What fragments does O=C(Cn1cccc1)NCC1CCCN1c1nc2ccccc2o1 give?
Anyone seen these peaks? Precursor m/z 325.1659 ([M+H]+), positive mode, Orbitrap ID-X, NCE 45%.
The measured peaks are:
67.0538 201 C5H7+
80.0490 540 C5H6N+
108.0439 151 C6H6NO+
135.0548 121 C7H7N2O+
137.0705 131 C7H9N2O+
147.0549 999 C8H7N2O+
173.0707 94 C10H9N2O+
191.1176 80 C11H15N2O+
201.1019 843 C12H13N2O+
218.1286 252 C12H16N3O+
230.1287 86 C13H16N3O+
325.1660 333 C18H21N4O2+
